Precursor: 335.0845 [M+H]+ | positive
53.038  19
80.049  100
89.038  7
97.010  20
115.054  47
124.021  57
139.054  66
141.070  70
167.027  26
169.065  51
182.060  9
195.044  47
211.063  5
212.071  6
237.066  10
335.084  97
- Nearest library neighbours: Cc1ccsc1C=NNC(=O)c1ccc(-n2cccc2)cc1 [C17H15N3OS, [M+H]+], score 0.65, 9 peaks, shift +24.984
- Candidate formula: C19H14N2O2S
- Exercise: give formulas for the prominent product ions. 141.070 C11H9+; 139.054 C11H7+; 124.021 C6H6NS+
- Loss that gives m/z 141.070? C8H6N2O2S
- Enter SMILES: Cc1ccsc1C=NNC(=O)c1cc2c(ccc3ccccc32)o1
- Substance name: N'-[(3-methyl-2-thienyl)methylene]naphtho[2,1-b]furan-2-carbohydrazide
- Which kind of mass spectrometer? Orbitrap ID-X, MSn scans merged into one pseudo-MS2
- Collision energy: stepped or merged NCE 20/30/40/60
